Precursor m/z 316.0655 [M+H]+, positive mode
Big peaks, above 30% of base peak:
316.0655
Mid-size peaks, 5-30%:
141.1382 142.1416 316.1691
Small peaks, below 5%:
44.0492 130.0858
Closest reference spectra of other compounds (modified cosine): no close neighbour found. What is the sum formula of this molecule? C12H18BrN3O2. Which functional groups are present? tertiary amine, pyrazole, aryl bromide. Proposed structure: Brc1cnn(CC2CN(CC3COCCO3)C2)c1. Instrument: Orbitrap ID-X. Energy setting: 20% (normalized).
